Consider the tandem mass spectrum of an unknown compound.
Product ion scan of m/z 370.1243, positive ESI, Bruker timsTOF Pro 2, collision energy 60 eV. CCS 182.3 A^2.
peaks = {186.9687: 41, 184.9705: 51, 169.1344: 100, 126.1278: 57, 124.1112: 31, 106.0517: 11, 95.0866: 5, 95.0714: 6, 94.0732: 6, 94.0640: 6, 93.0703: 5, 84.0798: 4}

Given [M+H]+, one obtains M = 370.1243 - 1.0073 = 369.1170 Da.
Elemental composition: C15H24BrN5O, +1.6 ppm, RDBE 6.
Peak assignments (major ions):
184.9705 C6H6BrN2+, loss of C9H19N3O
169.1344 C9H17N2O+, loss of C6H8BrN3
126.1278 C8H16N+, loss of C7H9BrN4O
124.1112 C8H14N+, loss of C7H11BrN4O
106.0517 C6H6N2+, loss of C9H19BrN3O
Fragment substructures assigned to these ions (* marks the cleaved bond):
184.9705 *C(C)c1ncc(Br)cn1
169.1344 *C(=O)NCC1CCCCN(C)C1
126.1278 *CC1CCCCN(C)C1
124.1112 *CC1CCCCN(C)C1
Annotation: CC(NC(=O)NCC1CCCCN(C)C1)c1ncc(Br)cn1, C15H24BrN5O
Remember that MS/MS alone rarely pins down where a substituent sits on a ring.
